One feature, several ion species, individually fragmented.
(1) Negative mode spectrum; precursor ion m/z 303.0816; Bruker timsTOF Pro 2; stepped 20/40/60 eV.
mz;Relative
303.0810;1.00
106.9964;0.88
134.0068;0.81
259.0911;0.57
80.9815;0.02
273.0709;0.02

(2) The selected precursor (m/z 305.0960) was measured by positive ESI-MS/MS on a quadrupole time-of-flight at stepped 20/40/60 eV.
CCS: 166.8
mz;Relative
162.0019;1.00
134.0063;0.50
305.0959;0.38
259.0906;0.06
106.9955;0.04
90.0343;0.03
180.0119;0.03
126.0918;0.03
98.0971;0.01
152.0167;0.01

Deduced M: 304.0889 from 303.0816 as [M-H]-; 304.0887 from 305.0960 as [M+H]+.
Suggest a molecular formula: C15H16N2O3S. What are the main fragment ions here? from the [M-H]- precursor, 259.0911 C14H15N2OS-, 134.0068 C7H4NS-. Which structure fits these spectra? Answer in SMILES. CC1CN(C(=O)c2cccc3scnc23)CC1(C)C(=O)O.
